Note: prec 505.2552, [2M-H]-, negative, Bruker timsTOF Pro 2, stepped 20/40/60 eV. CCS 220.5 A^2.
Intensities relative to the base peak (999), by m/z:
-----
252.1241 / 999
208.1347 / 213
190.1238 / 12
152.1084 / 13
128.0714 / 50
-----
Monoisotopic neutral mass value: 253.1314
Assigned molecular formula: C13H19NO4
Candidate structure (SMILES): O=C(O)C1CCCN(C(=O)C2CC3CCC2O3)C1
Proper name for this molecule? 1-{7-oxabicyclo[2.2.1]heptane-2-carbonyl}piperidine-3-carboxylic acid
